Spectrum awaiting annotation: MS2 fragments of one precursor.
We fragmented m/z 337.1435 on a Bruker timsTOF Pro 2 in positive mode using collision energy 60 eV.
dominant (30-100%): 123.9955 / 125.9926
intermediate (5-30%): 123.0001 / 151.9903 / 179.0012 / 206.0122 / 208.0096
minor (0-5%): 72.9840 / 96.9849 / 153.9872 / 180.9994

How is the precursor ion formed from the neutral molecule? [M+H]+
Computed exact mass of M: 336.1353
PRECURSOR_FORMULA: C16H22ClN4O2+
List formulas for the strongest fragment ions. 206.0122 C9H5ClN3O+; 123.9955 C6H3ClN+; 123.0001 C7H4Cl+
m/z 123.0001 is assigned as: C7H4Cl+
Proposed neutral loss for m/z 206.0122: C7H17NO
Which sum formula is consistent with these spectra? C16H21ClN4O2
Count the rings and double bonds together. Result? 8
Structural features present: amide, alcohol, benzene ring, aryl chloride
Assigned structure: c1c(Cl)ccc(-n2cncn2)c1C(=O)NC(CC)C(O)C(C)C
